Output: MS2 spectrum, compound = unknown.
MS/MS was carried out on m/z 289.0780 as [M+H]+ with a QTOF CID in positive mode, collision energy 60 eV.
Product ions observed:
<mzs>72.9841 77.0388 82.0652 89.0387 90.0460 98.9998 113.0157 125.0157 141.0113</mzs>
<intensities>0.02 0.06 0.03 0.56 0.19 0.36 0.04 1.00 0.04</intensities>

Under [M+H]+, neutral M equals 289.0780 - 1.0073 = 288.0707 Da.
Accurate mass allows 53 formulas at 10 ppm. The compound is C12H17ClN2O2S (+2.8 ppm, 5 rings plus double bonds).
Fragments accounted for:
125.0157 C7H6Cl+, loss of C5H12N2O2S; chlorobenzyl
113.0157 C6H6Cl+, loss of C6H12N2O2S
90.0460 C7H6+, loss of C5H12ClN2O2S
89.0387 C7H5+, loss of C5H13ClN2O2S
77.0388 C6H5+, loss of C6H13ClN2O2S; phenyl
Fragmentation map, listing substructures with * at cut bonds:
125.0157 *c1ccc(C)cc1Cl
113.0157 *c1ccc(*)c(Cl)c1
90.0460 *c1ccc(C)cc1*
89.0387 *c1ccc(C)cc1*
Hit: 1-(2-chloro-4-methylbenzenesulfonyl)piperidin-4-amine, C12H17ClN2O2S, Cc1ccc(S(=O)(=O)N2CCC(N)CC2)c(Cl)c1
